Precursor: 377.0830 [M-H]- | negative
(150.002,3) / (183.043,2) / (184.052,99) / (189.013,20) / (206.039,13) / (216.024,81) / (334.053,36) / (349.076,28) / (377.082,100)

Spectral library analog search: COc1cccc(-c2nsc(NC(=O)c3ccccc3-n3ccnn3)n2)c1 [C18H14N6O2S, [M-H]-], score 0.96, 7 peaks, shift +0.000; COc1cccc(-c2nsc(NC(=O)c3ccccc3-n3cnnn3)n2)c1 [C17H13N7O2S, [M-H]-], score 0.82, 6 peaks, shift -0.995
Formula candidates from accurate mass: C18H20ClN2O3P (+0.7 ppm), C18H14N6O2S (+1.0 ppm), C12H19N4O8P (-10.0 ppm); 166 CHNOPSFCl formulas within 10 ppm
Which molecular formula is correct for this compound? C18H14N6O2S
Putative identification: N-[3-(4-methoxyphenyl)-1,2,4-thiadiazol-5-yl]-2-(1H-1,2,3-triazol-1-yl)benzamide
What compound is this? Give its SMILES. COc1ccc(-c2nsc(NC(=O)c3ccccc3-n3ccnn3)n2)cc1
Instrument: Bruker timsTOF Pro 2
CE: 20 eV
Collision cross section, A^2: 204.7
